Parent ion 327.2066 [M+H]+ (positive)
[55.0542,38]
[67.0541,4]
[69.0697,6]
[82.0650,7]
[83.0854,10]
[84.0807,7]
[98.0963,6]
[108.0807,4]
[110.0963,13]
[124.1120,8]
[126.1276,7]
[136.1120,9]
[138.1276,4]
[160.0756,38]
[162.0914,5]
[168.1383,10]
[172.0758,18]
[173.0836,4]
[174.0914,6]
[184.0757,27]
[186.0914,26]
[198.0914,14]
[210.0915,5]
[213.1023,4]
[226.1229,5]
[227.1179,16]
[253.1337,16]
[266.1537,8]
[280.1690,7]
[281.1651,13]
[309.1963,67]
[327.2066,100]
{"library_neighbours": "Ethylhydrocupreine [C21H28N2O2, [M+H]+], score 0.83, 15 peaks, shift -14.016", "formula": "C20H26N2O2", "precursor_ion": "C20H27N2O2+", "fragments": "309.1963 C20H25N2O+; 186.0914 C12H12NO+; 184.0757 C12H10NO+; 160.0756 C10H10NO+; 55.0542 C4H7+", "class": "Alkaloids and derivatives > Cinchona alkaloids", "np_class": "Alkaloids; Tryptophan alkaloids", "smiles": "CCC1CN2CCC1CC2C(O)c1ccnc2ccc(OC)cc12", "name": "Hydroquinine", "reported_from": "Cinchona calisaya, Cinchona pubescens", "instrument": "Orbitrap ID-X", "collision_energy": "45% (normalized)"}
